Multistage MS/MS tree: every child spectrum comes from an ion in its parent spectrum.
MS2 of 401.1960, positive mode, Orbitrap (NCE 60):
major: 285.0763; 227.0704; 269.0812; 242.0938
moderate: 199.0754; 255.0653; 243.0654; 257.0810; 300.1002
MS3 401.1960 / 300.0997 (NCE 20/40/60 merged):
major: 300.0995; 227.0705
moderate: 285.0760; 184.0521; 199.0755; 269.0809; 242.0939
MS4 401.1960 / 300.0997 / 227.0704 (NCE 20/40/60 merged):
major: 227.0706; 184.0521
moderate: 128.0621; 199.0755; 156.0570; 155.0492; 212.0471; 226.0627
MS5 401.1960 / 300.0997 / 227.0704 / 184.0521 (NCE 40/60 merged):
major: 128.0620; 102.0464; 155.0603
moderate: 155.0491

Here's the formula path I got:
C23H29O6+, minus C6H13O gives C17H16O5+
Q: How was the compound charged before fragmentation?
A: [M+H]+
Q: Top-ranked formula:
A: C23H28O6
Q: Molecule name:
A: Schisandrin B
Q: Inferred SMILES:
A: COc1cc2c(c(OC)c1OC)-c1c(cc3c(c1OC)OCO3)CC(C)C(C)C2
Q: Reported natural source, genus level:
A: Schisandra
